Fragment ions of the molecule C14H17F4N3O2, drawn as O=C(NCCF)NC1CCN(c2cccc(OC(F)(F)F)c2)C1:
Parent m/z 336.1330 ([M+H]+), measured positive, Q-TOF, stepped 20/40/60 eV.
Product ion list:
intense	230.080, 247.107
moderate	95.030, 161.022, 188.033, 189.030, 190.047, 336.134
CCS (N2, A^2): 173.5
